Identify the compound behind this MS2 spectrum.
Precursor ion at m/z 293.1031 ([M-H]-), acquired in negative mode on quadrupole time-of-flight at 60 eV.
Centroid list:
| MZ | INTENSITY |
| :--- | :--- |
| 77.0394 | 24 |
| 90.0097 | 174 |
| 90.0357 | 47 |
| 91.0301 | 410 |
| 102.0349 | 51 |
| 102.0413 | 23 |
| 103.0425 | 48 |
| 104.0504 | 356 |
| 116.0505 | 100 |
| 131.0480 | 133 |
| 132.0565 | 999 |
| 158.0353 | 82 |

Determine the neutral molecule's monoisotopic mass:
294.1117
What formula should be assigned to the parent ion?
C16H13N4O2-
Major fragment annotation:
158.0353 C8H4N3O-, 132.0565 C7H6N3-, 116.0505 C8H6N-, 104.0504 C7H6N-, 102.0349 C7H4N-
Candidate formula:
C16H14N4O2
IHD?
12
Inferred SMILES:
O=C(CNC(=O)c1ccccc1)Nc1cccc2[nH]ncc12
